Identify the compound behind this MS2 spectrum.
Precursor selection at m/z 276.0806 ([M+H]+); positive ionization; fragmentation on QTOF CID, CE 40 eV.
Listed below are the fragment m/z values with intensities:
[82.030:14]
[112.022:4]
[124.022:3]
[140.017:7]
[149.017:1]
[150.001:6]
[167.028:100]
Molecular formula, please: C13H13N3O2S. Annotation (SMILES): CCc1nocc1Cn1cnc2c(C)csc2c1=O.
